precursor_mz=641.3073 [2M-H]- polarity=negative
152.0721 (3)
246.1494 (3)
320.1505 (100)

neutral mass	321.1576
formula	C17H23NO5
fragments	320.1505 C17H22NO5-
smiles	CC(C)c1occc1C(=O)NC1CCOC2(C1)CC(C(=O)O)C2
instrument	Bruker timsTOF Pro 2
collision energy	40 eV
ccs	262.8
